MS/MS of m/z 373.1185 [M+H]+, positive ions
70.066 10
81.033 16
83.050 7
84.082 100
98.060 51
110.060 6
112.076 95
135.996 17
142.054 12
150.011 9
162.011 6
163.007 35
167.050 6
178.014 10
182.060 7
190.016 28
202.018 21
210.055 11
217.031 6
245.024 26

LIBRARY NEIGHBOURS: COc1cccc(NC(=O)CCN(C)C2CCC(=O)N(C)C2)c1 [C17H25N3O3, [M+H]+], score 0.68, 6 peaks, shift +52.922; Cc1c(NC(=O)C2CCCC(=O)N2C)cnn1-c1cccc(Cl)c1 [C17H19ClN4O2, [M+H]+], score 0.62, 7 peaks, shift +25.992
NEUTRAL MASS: 372.1102
FORMULA: C17H17ClN6O2
NAME: (1s,3s)-3-({[1-(4-chloro-2-cyanophenyl)-1H-pyrazol-3-yl]carbamoyl}(methyl)amino)cyclobutane-1-carboxamide
SMILES: CN(C(=O)Nc1ccn(-c2ccc(Cl)cc2C#N)n1)C1CC(C(N)=O)C1
INSTRUMENT: Bruker timsTOF Pro 2
COLLISION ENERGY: 60 eV
CCS: 189.8
